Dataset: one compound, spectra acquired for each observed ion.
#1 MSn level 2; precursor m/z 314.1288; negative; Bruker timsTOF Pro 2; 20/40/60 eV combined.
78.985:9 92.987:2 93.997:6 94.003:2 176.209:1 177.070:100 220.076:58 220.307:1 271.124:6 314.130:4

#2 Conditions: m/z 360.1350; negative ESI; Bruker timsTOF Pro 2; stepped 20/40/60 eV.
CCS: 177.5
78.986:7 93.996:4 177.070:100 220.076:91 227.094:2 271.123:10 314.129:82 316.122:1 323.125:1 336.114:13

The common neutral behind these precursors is 315.1361 from 314.1288 as [M-H]-; 315.1368 from 360.1350 as [M+HCOO]-.
Give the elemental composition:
C12H21N5O3S
Fragment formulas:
from the [M-H]- precursor, 220.076 C7H14N3O3S-, 177.070 C6H13N2O2S-, 93.997 CH4NO2S-, 78.985 CH3O2S-
Chemical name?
4-methanesulfonyl-N-[(3-methyl-1H-pyrazol-4-yl)methyl]-1,4-diazepane-1-carboxamide
Connectivity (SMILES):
Cc1[nH]ncc1CNC(=O)N1CCCN(S(C)(=O)=O)CC1
